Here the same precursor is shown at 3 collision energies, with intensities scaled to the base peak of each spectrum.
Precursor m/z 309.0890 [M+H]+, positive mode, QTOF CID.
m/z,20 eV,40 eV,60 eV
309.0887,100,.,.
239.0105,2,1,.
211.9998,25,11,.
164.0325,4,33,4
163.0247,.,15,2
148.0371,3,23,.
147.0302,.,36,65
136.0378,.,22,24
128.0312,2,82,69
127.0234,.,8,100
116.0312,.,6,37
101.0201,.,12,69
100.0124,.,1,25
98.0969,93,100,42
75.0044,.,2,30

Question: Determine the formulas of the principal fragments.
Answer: 211.9998 C6H5F3NO2S+, 148.0371 C6H5F3N+, 98.0969 C6H12N+
Question: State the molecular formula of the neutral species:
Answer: C12H15F3N2O2S
Question: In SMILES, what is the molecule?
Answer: CC1CN(S(=O)(=O)c2ccc(C(F)(F)F)nc2)CC1C
